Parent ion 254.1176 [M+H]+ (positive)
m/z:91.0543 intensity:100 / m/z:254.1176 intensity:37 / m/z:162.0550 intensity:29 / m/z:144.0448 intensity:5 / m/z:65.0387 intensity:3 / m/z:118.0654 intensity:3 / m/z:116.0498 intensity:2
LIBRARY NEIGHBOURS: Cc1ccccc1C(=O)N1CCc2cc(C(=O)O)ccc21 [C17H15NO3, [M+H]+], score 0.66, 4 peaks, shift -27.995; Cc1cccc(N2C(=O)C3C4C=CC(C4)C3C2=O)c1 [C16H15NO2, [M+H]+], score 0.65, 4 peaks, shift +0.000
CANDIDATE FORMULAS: C16H15NO2 (+0.2 ppm), C6H13F2N7O2 (+1.8 ppm), C9H15N7S (-2.5 ppm), C8H19N3O4S (+2.8 ppm); 10 CHNOPSFCl formulas within 5 ppm
FORMULA: C16H15NO2
SMILES: O=C(O)c1cccc2c1CN(Cc1ccccc1)C2
INSTRUMENT: Orbitrap ID-X
COLLISION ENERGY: merged NCE 20/30/60
